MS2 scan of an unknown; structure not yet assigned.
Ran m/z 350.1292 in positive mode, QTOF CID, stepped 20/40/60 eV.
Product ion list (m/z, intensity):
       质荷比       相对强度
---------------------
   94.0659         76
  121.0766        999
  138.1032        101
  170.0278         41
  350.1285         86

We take [M+H]+, so the intact neutral weighs 350.1292 - 1.0073 = 349.1219 Da.
Of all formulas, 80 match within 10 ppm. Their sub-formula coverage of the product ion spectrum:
C15H17ClFN7 +0.4 ppm, 100%
C10H14F3N9O2 -1.0 ppm, 100%
C15H19N5O3S +3.0 ppm, 100%
C11H19N5O8 -4.1 ppm, 100%
Fragment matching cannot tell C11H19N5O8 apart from C15H19N5O3S; the correct formula is C15H19N5O3S (+3.0 ppm, RDBE 9).
Fragment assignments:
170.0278 C7H8NO2S+, loss of C8H12N4O
138.1032 C7H12N3+, loss of C8H8N2O3S
121.0766 C7H9N2+, loss of C8H11N3O3S
94.0659 C6H8N+, loss of C9H12N4O3S
Fragments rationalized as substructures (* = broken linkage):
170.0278 *Cc1cccc(S(N)(=O)=O)c1
138.1032 *NC1CCCc2cn[nH]c21
121.0766 *C1CCCc2cn[nH]c21
Identified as NS(=O)(=O)c1cccc(CNC(=O)NC2CCCc3cn[nH]c32)c1 (molecular formula C15H19N5O3S).
